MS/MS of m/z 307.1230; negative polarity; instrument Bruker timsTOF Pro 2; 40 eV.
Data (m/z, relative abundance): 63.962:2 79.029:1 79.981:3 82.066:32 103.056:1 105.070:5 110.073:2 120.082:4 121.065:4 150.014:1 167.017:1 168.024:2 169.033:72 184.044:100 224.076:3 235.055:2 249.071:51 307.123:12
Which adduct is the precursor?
[M-H]-
Neutral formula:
C14H20N4O2S
Give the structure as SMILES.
CCc1ccccc1S(=O)(=O)NCc1c(C)nnn1CC
Identify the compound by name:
2-ethyl-N-[(1-ethyl-4-methyl-1H-1,2,3-triazol-5-yl)methyl]benzene-1-sulfonamide
